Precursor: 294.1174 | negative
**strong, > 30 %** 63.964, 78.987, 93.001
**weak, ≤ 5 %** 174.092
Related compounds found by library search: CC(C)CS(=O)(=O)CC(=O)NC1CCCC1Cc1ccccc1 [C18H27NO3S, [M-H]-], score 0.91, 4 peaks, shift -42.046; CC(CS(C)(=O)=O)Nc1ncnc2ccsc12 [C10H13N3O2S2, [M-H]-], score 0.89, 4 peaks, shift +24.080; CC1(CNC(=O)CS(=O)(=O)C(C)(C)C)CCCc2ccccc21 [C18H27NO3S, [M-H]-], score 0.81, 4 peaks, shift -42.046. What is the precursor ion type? [M-H]-. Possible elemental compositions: C8H21N7OS2 (-0.8 ppm), C15H21NO3S (+1.6 ppm), C10H22ClN5OS (+4.5 ppm), C16H14FN5 (+4.6 ppm); 22 CHNOPSFCl formulas within 10 ppm. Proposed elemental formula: C15H21NO3S. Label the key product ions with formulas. 93.001 C2H5O2S-; 78.987 CH3O2S-; 63.964 O2S-. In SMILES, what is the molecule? CCS(=O)(=O)CCNC(=O)c1ccc(C)c2c1CCC2. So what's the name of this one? N-[2-(ethanesulfonyl)ethyl]-7-methyl-2,3-dihydro-1H-indene-4-carboxamide. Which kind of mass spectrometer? Bruker timsTOF Pro 2. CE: 40 eV. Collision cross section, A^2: 172.3.
